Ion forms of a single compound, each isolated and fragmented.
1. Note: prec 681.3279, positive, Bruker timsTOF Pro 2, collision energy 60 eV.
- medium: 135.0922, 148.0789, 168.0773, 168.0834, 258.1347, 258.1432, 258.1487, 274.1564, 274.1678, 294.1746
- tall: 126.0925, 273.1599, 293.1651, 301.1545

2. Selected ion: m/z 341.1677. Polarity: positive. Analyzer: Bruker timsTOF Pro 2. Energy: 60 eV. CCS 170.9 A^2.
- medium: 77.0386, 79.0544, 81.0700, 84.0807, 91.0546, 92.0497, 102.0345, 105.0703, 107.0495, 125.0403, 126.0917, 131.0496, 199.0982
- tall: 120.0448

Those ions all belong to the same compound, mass 340.1603 from 681.3279 as [2M+H]+, 340.1604 from 341.1677 as [M+H]+.
FORMULA: C17H22F2N2O3
FRAGMENTS: from the [M+H]+ precursor, 131.0496 C9H7O+, 107.0495 C7H7O+, 91.0546 C7H7+, 81.0700 C6H9+, 77.0386 C6H5+
SMILES: CCOc1ccccc1C(F)(F)C(=O)N1CCCC(CC(N)=O)C1
